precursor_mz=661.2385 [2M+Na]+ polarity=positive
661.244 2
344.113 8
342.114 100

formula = C17H21NO3S
precursor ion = C34H42N2NaO6S2+
instrument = Bruker timsTOF Pro 2
collision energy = 20 eV
ccs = 261.8
